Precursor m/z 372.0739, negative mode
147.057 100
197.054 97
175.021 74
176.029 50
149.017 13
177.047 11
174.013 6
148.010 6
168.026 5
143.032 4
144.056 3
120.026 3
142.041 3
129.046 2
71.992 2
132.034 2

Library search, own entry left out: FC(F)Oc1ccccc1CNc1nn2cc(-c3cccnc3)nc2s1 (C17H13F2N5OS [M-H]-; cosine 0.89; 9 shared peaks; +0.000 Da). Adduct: [M-H]-. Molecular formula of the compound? C17H13F2N5OS. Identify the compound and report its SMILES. FC(F)Oc1cccc(CNc2nn3cc(-c4cccnc4)nc3s2)c1. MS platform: Bruker timsTOF Pro 2. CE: 40 eV. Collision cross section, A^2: 189.9.
